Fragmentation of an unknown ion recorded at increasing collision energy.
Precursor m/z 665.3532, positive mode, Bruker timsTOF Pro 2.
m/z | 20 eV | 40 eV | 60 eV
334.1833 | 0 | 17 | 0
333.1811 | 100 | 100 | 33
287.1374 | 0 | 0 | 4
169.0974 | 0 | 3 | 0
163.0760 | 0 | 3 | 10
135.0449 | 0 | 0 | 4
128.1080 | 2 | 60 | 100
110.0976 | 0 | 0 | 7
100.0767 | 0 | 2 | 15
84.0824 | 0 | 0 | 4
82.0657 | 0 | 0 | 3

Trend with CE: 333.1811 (C18H25N2O4+) dominant early, 128.1080 (C7H14NO+) dominant late.
Q: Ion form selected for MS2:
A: [2M+H]+
Q: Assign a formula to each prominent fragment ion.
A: 333.1811 C18H25N2O4+, 128.1080 C7H14NO+, 100.0767 C5H10NO+
Q: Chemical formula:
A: C18H24N2O4
Q: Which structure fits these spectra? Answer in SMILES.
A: CCOC(=O)c1ccc(CNC(=O)N2CCOC3(CCC3)C2)cc1
